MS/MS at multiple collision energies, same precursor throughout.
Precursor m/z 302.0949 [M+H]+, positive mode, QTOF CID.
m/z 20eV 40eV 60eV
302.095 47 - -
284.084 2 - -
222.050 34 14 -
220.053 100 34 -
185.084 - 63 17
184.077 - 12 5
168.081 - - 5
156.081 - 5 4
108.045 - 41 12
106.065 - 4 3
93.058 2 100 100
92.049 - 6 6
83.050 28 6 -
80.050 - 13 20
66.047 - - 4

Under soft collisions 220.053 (C12H11ClNO+) leads; under hard collisions 93.058 (C6H7N+) leads.
1. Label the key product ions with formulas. 220.053 C12H11ClNO+, 185.084 C12H11NO+, 184.077 C12H10NO+, 108.045 C6H6NO+, 93.058 C6H7N+, 83.050 C5H7O+, 80.050 C5H6N+
2. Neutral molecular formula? C17H16ClNO2
3. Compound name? N-[2-(2-chlorophenoxy)phenyl]cyclobutanecarboxamide
4. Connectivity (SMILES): O=C(Nc1ccccc1Oc1ccccc1Cl)C1CCC1
